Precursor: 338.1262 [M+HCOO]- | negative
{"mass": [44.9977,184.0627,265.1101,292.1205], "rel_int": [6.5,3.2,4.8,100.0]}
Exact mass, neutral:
293.1277
Which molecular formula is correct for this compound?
C16H15N5O
For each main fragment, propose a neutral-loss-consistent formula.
292.1205 C16H14N5O-; 265.1101 C15H13N4O-; 184.0627 C9H6N5-
SMILES:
CC1=C(C(=O)Nc2cnn(-c3ncccc3C#N)c2)CCC1
Which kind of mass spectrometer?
Orbitrap ID-X
CE:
NCE 20%
